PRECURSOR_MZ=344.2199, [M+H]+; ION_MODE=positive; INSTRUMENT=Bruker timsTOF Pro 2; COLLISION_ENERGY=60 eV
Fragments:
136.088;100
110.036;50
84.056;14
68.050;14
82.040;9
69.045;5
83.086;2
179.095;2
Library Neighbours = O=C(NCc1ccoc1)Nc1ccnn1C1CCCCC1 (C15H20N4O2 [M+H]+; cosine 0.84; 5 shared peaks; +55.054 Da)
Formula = C17H25N7O
Precursor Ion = C17H26N7O+
Fragments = 136.088 C7H10N3+, 110.036 C4H4N3O+, 84.056 C3H6N3+, 82.040 C3H4N3+, 69.045 C3H5N2+, 68.050 C4H6N+
Groups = urea; pyrazole
Smiles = Cc1nc2n(n1)CCCC2NC(=O)Nc1ccnn1C1CCCCC1
